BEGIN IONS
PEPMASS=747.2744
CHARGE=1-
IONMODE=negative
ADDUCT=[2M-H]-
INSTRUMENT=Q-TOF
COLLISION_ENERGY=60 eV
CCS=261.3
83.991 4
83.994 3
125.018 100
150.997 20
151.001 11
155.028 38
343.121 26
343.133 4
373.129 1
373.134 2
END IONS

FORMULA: C18H22N4O3S
FRAGMENTS: 155.028 C6H7N2OS-; 150.997 C6H3N2OS-; 125.018 C5H5N2S-
GROUPS: amide, urea, benzene ring, thiazole
SMILES: CN(C)C(=O)c1cccc(CCNC(=O)Nc2nc3c(s2)COCC3)c1
NAME: N,N-dimethyl-3-{2-[({4H,6H,7H-pyrano[4,3-d][1,3]thiazol-2-yl}carbamoyl)amino]ethyl}benzamide
